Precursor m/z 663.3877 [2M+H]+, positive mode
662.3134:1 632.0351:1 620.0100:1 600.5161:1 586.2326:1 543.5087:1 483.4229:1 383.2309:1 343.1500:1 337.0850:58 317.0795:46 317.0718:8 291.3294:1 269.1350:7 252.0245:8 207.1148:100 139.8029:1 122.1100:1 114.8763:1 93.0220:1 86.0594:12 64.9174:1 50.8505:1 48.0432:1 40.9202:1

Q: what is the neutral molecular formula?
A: C18H25N3O3
Q: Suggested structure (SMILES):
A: O=C(NCC(=O)N1CC(CO)c2ccccc21)NC1CCCCC1
Q: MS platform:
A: Bruker timsTOF Pro 2
Q: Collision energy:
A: 40 eV
Q: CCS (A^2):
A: 239.2
